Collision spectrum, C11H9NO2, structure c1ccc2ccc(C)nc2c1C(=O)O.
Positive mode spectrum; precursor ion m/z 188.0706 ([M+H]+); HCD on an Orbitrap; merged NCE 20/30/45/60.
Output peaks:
115.0541	70
116.0494	3
140.0496	2
141.0573	3
142.0651	24
170.0597	100
188.0704	49
